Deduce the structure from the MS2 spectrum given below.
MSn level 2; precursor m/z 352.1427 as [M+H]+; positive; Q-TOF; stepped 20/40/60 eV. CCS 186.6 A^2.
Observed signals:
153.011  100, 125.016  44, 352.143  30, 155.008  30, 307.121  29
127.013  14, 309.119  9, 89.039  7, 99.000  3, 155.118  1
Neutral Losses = CH3NO (formamide (or NH3 + CO)) to 307.121
Formula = C17H22ClN3O3
Name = 3-[4-(4-chloro-2-methylbenzoyl)piperazin-1-yl]oxolane-3-carboxamide
Smiles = Cc1cc(Cl)ccc1C(=O)N1CCN(C2(C(N)=O)CCOC2)CC1
